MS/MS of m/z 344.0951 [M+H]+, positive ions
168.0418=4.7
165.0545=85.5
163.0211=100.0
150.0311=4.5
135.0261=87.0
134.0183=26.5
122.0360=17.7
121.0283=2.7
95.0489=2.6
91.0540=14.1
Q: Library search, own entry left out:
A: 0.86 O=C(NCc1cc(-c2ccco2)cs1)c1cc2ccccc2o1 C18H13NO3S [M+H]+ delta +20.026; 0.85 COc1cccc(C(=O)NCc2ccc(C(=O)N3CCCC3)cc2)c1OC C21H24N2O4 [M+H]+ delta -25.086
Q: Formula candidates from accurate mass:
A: C18H17NO4S (0.0 ppm), C12H16F3NO7 (-0.2 ppm), C21H14ClN3 (+0.6 ppm), C7H17ClF3N5O5 (+2.3 ppm), C12H23Cl2N3O2S (-2.9 ppm); 44 CHNOPSFCl formulas within 5 ppm
Q: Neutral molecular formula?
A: C18H17NO4S
Q: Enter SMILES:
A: COc1cccc(C(=O)NCc2cc(-c3ccoc3)cs2)c1OC
Q: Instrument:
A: Orbitrap ID-X
Q: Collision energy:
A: NCE 60
